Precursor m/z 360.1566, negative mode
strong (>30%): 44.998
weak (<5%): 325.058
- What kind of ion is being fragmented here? [M+HCOO]-
- Molecular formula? C17H21N3O3
- Give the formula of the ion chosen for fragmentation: C18H22N3O5-
- Which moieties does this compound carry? methoxy; urea; benzene ring; pyridine
- Proposed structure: c1ccc(CNC(=O)NCc2cccc(OC)c2)c(OCC)n1
- What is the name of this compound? 3-[(2-ETHOXYPYRIDIN-3-YL)METHYL]-1-[(3-METHOXYPHENYL)METHYL]UREA
- Instrument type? Orbitrap ID-X
- Which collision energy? NCE 20
